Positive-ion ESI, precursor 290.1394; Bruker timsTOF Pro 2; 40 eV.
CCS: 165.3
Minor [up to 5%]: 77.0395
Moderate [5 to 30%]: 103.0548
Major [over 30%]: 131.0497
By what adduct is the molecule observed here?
[M+H]+
State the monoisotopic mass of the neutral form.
289.1314
Deduce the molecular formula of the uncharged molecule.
C16H19NO4
Please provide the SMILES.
c1cccc2c(CN3CCCC(O)C3C(=O)OC)coc12
